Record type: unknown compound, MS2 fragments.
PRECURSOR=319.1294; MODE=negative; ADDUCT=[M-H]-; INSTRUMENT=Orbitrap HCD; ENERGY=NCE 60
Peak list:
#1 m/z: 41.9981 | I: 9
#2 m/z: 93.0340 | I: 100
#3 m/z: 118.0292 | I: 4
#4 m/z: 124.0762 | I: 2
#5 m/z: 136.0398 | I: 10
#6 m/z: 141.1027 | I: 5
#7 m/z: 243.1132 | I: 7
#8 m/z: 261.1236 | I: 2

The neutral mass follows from [M-H]- as 319.1294 + 1.0073 = 320.1367 Da.
Mass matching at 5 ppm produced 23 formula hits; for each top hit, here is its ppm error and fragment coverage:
C11H21ClN6O3 +1.0 ppm, 97%
C10H21N6O4P +1.5 ppm, 100%
C16H20N2O5 -1.7 ppm, 100%
C9H17FN8O4 +3.1 ppm, 95%
C9H20N8O3S -3.8 ppm, 100%
Candidate C16H20N2O5 preferred (-1.7 ppm, RDBE 8); candidates such as C10H21N6O4P achieve the same coverage only with more heteroatom kinds.
Annotated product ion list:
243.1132 C14H15N2O2-, loss of C2H4O3
141.1027 C7H13N2O-, loss of C9H6O4
136.0398 C7H6NO2-, loss of C9H13NO3
93.0340 C6H5O-, loss of C10H14N2O4
41.9981 CNO-, loss of C15H19NO4; cyanate
Product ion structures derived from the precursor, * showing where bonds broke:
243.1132 *c1ccc(C(=O)NC2CCCC(C(N)=O)C2)cc1
141.1027 *NC1CCCC(C(N)=O)C1
136.0398 *NC(=O)c1ccc(O*)cc1
93.0340 *Oc1ccc(*)cc1
So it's C1(NC(=O)c2ccc(OCC(=O)O)cc2)CCCC(C(N)=O)C1, which fits C16H20N2O5.
